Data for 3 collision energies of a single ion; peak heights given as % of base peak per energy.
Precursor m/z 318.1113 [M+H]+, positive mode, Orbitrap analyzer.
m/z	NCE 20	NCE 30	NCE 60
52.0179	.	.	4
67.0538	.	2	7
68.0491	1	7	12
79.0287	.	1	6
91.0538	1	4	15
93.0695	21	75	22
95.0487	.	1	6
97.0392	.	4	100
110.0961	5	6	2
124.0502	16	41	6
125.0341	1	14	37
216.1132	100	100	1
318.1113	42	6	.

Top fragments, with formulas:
216.1132 C12H14N3O+, 124.0502 C5H6N3O+, 93.0695 C7H9+, 91.0538 C7H7+, 68.0491 C4H6N+
What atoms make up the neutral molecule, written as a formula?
C15H16ClN5O
What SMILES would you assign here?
O=C(c1cnccn1)N1C2CCC1CC(n1cc(Cl)cn1)C2
